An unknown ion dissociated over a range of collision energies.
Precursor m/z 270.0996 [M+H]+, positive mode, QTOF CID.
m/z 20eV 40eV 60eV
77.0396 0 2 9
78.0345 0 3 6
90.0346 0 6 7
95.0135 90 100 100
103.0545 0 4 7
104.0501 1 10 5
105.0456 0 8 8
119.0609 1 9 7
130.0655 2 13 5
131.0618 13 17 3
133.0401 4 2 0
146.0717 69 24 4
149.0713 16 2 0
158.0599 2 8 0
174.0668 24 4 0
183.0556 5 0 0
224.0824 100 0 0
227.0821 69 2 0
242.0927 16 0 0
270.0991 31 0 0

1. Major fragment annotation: 95.0135 C5H3O2+
2. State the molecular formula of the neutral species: C13H11N5O2
3. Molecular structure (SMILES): Cc1nnnn1-c1cccc(NC(=O)c2ccco2)c1
